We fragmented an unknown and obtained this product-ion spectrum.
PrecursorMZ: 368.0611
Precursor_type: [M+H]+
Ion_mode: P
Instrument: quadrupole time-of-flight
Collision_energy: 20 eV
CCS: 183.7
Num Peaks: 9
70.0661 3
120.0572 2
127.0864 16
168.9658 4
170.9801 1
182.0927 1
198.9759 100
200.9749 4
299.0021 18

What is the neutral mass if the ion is [M+H]+? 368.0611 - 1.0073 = 367.0538 Da.
Allowing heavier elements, C15H18BrN3O3 fits at +1.8 ppm (RDBE 8).
Here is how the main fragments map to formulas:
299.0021 C11H12BrN2O3+, loss of C4H7N
198.9759 C8H8BrO+, loss of C7H11N3O2
168.9658 C7H6Br+, loss of C8H13N3O3
127.0864 C6H11N2O+, loss of C9H8BrNO2
Portions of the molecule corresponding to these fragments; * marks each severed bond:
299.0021 *C(=O)CN(*)C(=O)NCc1cc(Br)ccc1OC
198.9759 *Cc1cc(Br)ccc1OC
168.9658 *Cc1cc(Br)ccc1*
127.0864 *N1CC(=O)N(C2CC2)C1
Formula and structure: C15H18BrN3O3; COc1ccc(Br)cc1CNC(=O)N1CC(=O)N(C2CC2)C1
